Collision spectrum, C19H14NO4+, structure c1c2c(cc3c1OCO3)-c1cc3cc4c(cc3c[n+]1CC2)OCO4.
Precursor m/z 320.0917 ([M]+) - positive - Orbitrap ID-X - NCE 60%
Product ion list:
- intense [> 30 %]: 262.0864 [C17H12NO2+] 305.0684 [C18H11NO4+] 320.0917 [C19H14NO4+]
- moderate [5–30 %]: 204.0809 [C15H10N+] 234.0916 [C16H12NO+] 247.0626 [C16H9NO2+] 264.1022 [C17H14NO2+] 276.0658 [C17H10NO3+] 277.0737 [C17H11NO3+] 290.0815 [C18H12NO3+] 292.0971 [C18H14NO3+] 318.0762
- faint [≤ 5 %]: 232.0753 [C16H10NO+] 261.0784 [C17H11NO2+] 263.0938 [C17H13NO2+] 291.0886 [C18H13NO3+]
